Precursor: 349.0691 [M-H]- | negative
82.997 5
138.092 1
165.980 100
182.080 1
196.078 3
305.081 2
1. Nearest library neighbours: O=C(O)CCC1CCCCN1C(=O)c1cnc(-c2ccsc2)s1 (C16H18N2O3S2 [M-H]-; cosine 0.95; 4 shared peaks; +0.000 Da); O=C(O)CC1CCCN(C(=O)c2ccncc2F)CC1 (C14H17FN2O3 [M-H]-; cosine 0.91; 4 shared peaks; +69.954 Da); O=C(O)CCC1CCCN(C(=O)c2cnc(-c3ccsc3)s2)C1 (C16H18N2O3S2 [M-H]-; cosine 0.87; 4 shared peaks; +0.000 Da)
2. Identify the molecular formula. C16H18N2O3S2
3. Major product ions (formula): 165.980 C7H4NS2-, 82.997 C4H3S-
4. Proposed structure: C1CCC(CCC(=O)O)N(C(=O)c2cnc(-c3cccs3)s2)C1
5. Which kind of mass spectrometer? Bruker timsTOF Pro 2
6. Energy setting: 40 eV
7. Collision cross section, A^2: 183.3
